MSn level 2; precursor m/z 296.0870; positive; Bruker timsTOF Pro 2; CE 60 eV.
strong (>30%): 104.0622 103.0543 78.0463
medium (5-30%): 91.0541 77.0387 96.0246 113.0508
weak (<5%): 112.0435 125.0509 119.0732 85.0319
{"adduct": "[M+H]+", "neutral_mass": "295.0791", "precursor_ion": "C13H15FN3O2S+", "fragments": "113.0508 C5H6FN2+, 103.0543 C8H7+, 96.0246 C5H3FN+, 91.0541 C7H7+, 77.0387 C6H5+", "diagnostic_ions": "91.0541 = benzyl/tropylium, 77.0387 = phenyl", "formula": "C13H14FN3O2S", "rdbe": "8", "groups": "aniline nitrogen, sulfonamide, benzene ring, pyridine, aryl fluoride", "smiles": "NS(=O)(=O)Cc1ccc(CNc2ncccc2F)cc1"}
